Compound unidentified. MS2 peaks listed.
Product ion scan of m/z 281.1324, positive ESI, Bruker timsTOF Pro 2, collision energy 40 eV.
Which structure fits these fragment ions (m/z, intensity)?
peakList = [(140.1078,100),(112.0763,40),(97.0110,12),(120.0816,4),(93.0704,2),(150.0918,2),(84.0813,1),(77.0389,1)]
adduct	[M+H]+
formula	C14H20N2O2S
name	1-(morpholin-4-yl)-N-[(thiophen-2-yl)methyl]cyclobutane-1-carboxamide
smiles	O=C(NCc1cccs1)C1(N2CCOCC2)CCC1
